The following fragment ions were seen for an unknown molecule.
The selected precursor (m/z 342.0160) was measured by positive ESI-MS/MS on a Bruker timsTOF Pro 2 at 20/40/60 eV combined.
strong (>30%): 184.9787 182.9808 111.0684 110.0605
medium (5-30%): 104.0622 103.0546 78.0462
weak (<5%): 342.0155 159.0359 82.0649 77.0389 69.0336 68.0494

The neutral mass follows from [M+H]+ as 342.0160 - 1.0073 = 341.0087 Da.
Allowing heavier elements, C14H16BrNO2S fits at +0.6 ppm (RDBE 7).
Fragment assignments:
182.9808 C8H8Br+, loss of C6H9NO2S
111.0684 C6H9NO+, loss of C8H8BrOS
110.0605 C6H8NO+, loss of C8H9BrOS
104.0622 C8H8+, loss of C6H9BrNO2S
103.0546 C8H7+, loss of C6H10BrNO2S
68.0494 C4H6N+, loss of C10H11BrO2S
Each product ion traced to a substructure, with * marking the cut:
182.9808 *Cc1ccc(Br)cc1C
111.0684 *Cc1nc(C)c(C)o1
110.0605 *Cc1nc(C)c(C)o1
104.0622 *Cc1ccc(*)cc1C
The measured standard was 2-{[(4-bromo-2-methylphenyl)methanesulfinyl]methyl}-4,5-dimethyl-1,3-oxazole (C14H16BrNO2S), SMILES Cc1cc(Br)ccc1CS(=O)Cc1nc(C)c(C)o1.
